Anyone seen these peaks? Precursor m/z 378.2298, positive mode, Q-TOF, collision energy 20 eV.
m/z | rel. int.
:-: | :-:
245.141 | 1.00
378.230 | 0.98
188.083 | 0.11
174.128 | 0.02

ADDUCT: [M+H]+
FORMULA: C22H27N5O
SMILES: O=C(NCC(C)N1CCc2ccccc2C1)c1cc2c(C)nn(C)c2nc1C
